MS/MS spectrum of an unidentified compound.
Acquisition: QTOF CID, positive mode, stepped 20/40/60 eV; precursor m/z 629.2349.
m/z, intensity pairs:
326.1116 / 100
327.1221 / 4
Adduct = [2M+Na]+
Formula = C15H17N3O4
Smiles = COc1ccc2c(=O)n(CC(=O)N3CCOCC3)cnc2c1
